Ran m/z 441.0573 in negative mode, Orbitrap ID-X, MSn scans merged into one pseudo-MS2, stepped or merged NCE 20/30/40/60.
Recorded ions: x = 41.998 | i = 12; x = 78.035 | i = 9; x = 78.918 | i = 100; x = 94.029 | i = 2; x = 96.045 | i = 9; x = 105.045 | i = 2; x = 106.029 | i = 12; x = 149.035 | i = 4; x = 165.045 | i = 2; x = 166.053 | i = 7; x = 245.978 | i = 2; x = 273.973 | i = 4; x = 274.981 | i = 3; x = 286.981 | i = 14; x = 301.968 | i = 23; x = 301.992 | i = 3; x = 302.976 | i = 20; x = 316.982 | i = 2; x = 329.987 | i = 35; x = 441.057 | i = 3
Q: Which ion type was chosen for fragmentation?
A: [M-H]-
Q: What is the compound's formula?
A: C20H19BrN4O3
Q: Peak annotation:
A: 329.987 C14H9BrN3O2-; 78.918 Br-; 41.998 CNO-
Q: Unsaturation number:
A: 13
Q: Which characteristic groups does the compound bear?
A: amide, benzene ring, pyridine, aryl bromide
Q: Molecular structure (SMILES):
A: c1(-c2ccc(=O)n(CC(=O)NC3CCCC3)c2)nc(-c2cccc(Br)c2)no1
